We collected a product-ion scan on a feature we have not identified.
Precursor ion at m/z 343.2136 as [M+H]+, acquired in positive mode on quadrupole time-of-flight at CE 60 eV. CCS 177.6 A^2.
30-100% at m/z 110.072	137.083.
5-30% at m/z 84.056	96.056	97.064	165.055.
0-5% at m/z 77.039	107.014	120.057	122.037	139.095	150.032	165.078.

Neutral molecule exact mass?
342.2056
Fragment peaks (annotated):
137.083 C6H9N4+; 110.072 C5H8N3+; 97.064 C6H9O+; 96.056 C4H6N3+; 84.056 C3H6N3+
For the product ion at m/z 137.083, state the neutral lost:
C13H18O2
Write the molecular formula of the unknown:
C19H26N4O2
Top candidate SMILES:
Cc1ccc(C(C)C)cc1OC(C)C(=O)N1CCn2c(C)nnc2C1
Any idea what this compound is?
2-[2-methyl-5-(propan-2-yl)phenoxy]-1-{3-methyl-5H,6H,7H,8H-[1,2,4]triazolo[4,3-a]pyrazin-7-yl}propan-1-one
